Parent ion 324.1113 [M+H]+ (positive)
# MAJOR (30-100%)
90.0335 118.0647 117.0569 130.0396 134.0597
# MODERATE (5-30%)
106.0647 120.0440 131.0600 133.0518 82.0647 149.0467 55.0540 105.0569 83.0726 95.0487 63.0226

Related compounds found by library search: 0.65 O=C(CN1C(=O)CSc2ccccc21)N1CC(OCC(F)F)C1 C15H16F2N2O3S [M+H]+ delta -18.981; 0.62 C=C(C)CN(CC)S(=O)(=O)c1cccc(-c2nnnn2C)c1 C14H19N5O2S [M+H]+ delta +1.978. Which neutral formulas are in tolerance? C13H20ClF2N3S (+1.8 ppm), C12H19ClFN3O4 (-2.4 ppm), C11H19F2N5S2 (-3.0 ppm), C13H17N5O3S (-3.7 ppm); 27 CHNOPSFCl formulas within 5 ppm. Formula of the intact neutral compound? C13H17N5O3S. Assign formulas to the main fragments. 130.0396 C7H4N3+; 83.0726 C5H9N+; 82.0647 C5H8N+; 63.0226 C5H3+; 55.0540 C4H7+. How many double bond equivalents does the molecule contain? 8. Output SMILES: Cn1nnnc1-c1cccc(S(=O)(=O)N2CCC(CO)C2)c1. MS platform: Orbitrap ID-X. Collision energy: NCE 60%.
